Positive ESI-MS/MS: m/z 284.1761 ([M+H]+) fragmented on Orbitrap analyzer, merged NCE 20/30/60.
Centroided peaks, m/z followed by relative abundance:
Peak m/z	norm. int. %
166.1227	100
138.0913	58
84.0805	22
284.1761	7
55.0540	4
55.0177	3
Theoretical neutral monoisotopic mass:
283.1685
What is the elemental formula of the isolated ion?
C17H22N3O+
Assigned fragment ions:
166.1227 C10H16NO+; 138.0913 C8H12NO+; 84.0805 C5H10N+; 55.0540 C4H7+
What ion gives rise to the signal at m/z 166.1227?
C10H16NO+
Single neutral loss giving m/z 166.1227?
C7H6N2
Proposed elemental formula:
C17H21N3O
How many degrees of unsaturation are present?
9
Anyone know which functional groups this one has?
amide, benzene ring, pyrrolidine, imidazole
SMILES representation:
O=C(C1CCC1)N1CCCC1Cn1cnc2ccccc21
